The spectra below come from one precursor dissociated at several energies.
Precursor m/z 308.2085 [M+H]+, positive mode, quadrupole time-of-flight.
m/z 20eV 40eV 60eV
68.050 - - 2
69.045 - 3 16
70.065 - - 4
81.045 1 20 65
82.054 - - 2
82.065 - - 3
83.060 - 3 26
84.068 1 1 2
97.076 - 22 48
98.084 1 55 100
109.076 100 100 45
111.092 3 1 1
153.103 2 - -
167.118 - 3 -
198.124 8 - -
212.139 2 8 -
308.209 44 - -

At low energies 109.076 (C6H9N2+) dominates the spectrum; 98.084 (C5H10N2+) does so at high energies.
Assign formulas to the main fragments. 109.076 C6H9N2+; 98.084 C5H10N2+; 97.076 C5H9N2+; 83.060 C4H7N2+; 81.045 C4H5N2+; 69.045 C3H5N2+. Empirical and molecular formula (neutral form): C15H25N5O2. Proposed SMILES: CCn1cncc1CN1CCN(C2(C(N)=O)CCOC2)CC1.
